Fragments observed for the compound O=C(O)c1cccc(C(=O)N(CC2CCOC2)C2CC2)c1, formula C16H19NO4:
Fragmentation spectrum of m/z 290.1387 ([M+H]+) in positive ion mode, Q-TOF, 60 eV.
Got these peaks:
5 to 30%	103.018 [C7H3O+]; 93.033 [C6H5O+]; 75.023 [C6H3+]
over 30%	149.024 [C8H5O3+]; 121.029 [C7H5O2+]; 65.039 [C5H5+]
CCS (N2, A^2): 166.8
